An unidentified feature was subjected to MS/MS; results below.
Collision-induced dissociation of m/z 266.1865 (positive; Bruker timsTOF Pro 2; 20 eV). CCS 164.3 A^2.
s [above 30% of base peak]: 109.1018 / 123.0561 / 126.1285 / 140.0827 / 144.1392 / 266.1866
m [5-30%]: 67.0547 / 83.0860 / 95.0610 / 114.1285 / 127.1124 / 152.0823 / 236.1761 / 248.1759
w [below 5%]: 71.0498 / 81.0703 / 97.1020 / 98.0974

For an [M+H]+ ion, the uncharged species has mass 266.1865 - 1.0073 = 265.1792 Da.
My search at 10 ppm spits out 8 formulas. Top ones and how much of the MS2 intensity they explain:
C14H23N3O2 +0.7 ppm, 95%
C11H24FN3O3 -3.6 ppm, 28%
C9H24ClN7 +4.0 ppm, 36%
C12H22F3N3 +10.0 ppm, 36%
Only C14H23N3O2 explains m/z 140.0827, assigning it to C6H10N3O+; C9H24ClN7 does not.
Most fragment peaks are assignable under C14H23N3O2, so it is kept (+0.7 ppm, RDBE 5).
Given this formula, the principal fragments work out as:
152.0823 C7H10N3O+, loss of C7H14O
144.1392 C8H18NO+, loss of C6H6N2O
140.0827 C6H10N3O+, loss of C8H14O
126.1285 C8H16N+, loss of C6H8N2O2
123.0561 C6H7N2O+, loss of C8H17NO
109.1018 C8H13+, loss of C6H11N3O2
95.0610 C5H7N2+, loss of C9H17NO2
In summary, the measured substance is n1(C)cc(CC(=O)NCC2CCOC2C(C)C)cn1, of composition C14H23N3O2.
